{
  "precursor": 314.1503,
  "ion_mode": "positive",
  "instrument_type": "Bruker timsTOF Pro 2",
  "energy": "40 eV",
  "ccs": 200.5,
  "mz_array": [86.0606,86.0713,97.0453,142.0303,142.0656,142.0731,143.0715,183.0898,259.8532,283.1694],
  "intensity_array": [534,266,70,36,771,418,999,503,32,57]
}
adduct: [M+H]+
formula: C17H19N3O3
smiles: CC(=O)N1CCOCC1C(=O)NCc1ccc2ncccc2c1
